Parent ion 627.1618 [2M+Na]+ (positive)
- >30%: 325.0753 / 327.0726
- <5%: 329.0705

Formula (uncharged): C13H19ClN2O2S. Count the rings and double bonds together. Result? 5. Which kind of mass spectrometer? Bruker timsTOF Pro 2. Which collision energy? 20/40/60 eV combined. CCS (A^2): 238.5.
